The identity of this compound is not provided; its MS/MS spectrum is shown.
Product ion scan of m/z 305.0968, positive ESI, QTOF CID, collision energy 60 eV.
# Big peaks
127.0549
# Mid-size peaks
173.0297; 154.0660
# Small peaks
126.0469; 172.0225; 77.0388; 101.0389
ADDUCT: [M+H]+
PRECURSOR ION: C15H17N2O3S+
FRAGMENTS: 173.0297 C10H7NS+; 172.0225 C10H6NS+; 154.0660 C11H8N+; 127.0549 C10H7+; 126.0469 C10H6+
DIAGNOSTIC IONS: 77.0388 = phenyl
FORMULA: C15H16N2O3S
SMILES: c1ccc2c3c(cccc13)S(=O)(=O)N2CC(=O)NC(C)C
